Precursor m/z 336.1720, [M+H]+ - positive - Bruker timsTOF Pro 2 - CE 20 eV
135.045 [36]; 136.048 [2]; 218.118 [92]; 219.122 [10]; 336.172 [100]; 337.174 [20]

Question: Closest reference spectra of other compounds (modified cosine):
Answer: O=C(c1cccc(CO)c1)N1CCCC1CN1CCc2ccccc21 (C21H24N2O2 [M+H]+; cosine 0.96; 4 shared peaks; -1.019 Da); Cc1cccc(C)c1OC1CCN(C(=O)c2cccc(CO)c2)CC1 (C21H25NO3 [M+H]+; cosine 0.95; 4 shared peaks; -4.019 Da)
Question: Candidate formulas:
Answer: C8H24F2N7O3P (+0.3 ppm), C20H21N3O2 (+4.0 ppm), C12H22F5N3O2 (+4.5 ppm); 34 CHNOPSFCl formulas within 10 ppm
Question: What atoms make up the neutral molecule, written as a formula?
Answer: C20H21N3O2
Question: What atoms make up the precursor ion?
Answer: C20H22N3O2+
Question: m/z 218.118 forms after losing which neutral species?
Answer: C7H6N2
Question: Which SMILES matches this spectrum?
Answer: O=C(c1cccc(CO)c1)N1CCCC(n2cnc3ccccc32)C1
